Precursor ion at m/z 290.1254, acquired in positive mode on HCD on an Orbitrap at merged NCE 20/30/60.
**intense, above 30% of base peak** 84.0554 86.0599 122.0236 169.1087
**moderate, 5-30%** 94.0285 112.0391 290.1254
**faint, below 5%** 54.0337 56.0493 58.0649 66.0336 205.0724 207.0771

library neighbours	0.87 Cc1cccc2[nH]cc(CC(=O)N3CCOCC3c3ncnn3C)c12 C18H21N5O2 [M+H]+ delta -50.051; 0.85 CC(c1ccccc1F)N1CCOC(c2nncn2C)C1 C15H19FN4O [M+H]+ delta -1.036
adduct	[M+H]+
neutral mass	289.1175
formula	C13H15N5O3
fragments	169.1087 C7H13N4O+, 122.0236 C6H4NO2+, 112.0391 C5H6NO2+, 94.0285 C5H4NO+, 86.0599 C4H8NO+, 84.0554 C3H6N3+, 54.0337 C3H4N+
smiles	Cn1ncnc1C1COCCN1C(=O)c1ccc(=O)[nH]c1
